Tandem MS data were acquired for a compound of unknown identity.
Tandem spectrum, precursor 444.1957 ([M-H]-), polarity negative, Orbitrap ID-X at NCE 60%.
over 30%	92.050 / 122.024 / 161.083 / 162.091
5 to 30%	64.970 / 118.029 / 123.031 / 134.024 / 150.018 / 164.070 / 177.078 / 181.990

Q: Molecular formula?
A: C23H31N3O4S
Q: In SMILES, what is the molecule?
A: CC(C)C(=O)Nc1ccc(S(=O)(=O)NCCCN2CCOC(c3ccccc3)C2)cc1
